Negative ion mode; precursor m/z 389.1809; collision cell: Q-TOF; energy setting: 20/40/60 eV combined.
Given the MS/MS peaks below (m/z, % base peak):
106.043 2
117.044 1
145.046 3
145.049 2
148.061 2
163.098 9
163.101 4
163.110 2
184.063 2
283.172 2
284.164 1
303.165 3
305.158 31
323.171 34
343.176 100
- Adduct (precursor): [M+HCOO]-
- Ion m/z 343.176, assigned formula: C16H22F3N4O-
- Molecular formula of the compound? C16H23F3N4O
- In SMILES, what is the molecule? OC1(CNc2cc(N3CCCC3)ncn2)CCCC(C(F)(F)F)C1
- Compound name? 1-({[6-(pyrrolidin-1-yl)pyrimidin-4-yl]amino}methyl)-3-(trifluoromethyl)cyclohexan-1-ol
